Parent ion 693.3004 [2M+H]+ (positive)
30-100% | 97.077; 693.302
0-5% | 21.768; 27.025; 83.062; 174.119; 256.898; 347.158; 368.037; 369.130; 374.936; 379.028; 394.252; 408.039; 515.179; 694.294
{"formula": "C17H22N4O2S", "fragments": "97.077 C5H9N2+", "rdbe": "9", "smiles": "c1cc(S(=O)(=O)N2CCN(C)C(c3nccn3C)C2)ccc1C=C", "instrument": "Bruker timsTOF Pro 2", "collision_energy": "20/40/60 eV combined", "ccs": "242.7"}
